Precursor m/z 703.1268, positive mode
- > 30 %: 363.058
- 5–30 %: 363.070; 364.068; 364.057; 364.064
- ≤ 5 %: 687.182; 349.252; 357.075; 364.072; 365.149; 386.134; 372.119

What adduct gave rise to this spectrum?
[2M+Na]+
Neutral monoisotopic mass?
340.0693
Identify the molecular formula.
C15H14F2N2O3S
Instrument:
Bruker timsTOF Pro 2
Energy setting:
20 eV
Collision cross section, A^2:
235.2
